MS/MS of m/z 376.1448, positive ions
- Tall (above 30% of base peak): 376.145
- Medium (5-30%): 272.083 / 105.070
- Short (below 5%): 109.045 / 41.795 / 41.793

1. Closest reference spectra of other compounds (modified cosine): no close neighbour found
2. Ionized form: [M+H]+
3. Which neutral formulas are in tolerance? C14H19F6N3O2 (-1.7 ppm), C22H18FN3O2 (-2.1 ppm), C17H27ClNO4P (+2.4 ppm), C23H22NO2P (-3.4 ppm); 50 CHNOPSFCl formulas within 5 ppm
4. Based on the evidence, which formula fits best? C22H18FN3O2
5. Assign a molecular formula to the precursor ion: C22H19FN3O2+
6. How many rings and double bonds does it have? 15
7. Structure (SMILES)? c1cnc2c(=O)n(CCc3ccccc3)c(=O)n(Cc3ccccc3F)c2c1
8. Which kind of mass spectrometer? Orbitrap ID-X
9. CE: NCE 20
